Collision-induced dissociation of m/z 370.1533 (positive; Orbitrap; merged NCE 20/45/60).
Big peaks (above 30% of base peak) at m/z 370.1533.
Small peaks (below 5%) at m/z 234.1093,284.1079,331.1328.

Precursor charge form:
[M+Na]+
Formula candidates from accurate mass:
C14H21N9S (0.0 ppm), C10H26FN5O5S (+0.6 ppm), C18H22FN3O3 (-1.3 ppm), C13H22F5N3O2 (+2.5 ppm); 25 CHNOPSFCl formulas within 5 ppm
What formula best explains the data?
C18H22FN3O3
Any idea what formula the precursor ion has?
C18H22FN3NaO3+
Resolved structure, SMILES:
C(c1nc(-c2ccccc2F)no1)C1CCCN(C(=O)COCC)C1
